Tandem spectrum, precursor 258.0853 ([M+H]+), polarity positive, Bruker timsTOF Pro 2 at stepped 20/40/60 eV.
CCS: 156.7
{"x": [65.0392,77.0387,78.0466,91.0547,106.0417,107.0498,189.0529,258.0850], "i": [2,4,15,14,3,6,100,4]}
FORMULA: C11H10F3N3O
SMILES: n1(Cc2cccc(OCC(F)(F)F)c2)ccnn1
